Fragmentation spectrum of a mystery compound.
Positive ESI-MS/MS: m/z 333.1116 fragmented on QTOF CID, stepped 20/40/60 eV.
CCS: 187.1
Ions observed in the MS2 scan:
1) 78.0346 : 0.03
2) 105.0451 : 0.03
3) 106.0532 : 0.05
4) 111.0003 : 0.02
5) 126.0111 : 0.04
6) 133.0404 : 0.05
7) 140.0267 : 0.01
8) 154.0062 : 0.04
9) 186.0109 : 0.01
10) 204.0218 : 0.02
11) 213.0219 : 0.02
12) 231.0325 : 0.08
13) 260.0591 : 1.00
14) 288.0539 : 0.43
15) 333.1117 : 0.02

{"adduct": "[M+H]+", "formula": "C16H17ClN4O2", "rdbe": "10", "smiles": "c1(NCC(=O)NCC)ccc(C(=O)Nc2cccc(Cl)c2)cn1"}
